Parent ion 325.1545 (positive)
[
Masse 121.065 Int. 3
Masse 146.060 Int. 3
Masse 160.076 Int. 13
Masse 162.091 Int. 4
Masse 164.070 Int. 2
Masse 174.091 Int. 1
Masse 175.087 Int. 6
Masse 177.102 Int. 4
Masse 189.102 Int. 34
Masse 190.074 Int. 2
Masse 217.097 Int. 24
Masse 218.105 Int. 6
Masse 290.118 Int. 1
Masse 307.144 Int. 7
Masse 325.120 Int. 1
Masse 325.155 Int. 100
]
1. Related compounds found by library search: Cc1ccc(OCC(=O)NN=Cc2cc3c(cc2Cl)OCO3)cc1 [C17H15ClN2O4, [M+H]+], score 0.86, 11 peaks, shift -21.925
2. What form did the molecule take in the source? [M+H]+
3. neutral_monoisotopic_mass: 324.1474
4. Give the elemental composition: C19H20N2O3
5. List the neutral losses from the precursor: H2O (water) to 307.144
6. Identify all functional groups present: amide, benzene ring
7. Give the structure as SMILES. c1(C)cccc2c1OCCC2=NNC(=O)COc1ccc(C)cc1
8. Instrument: Orbitrap ID-X
9. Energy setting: NCE 20%
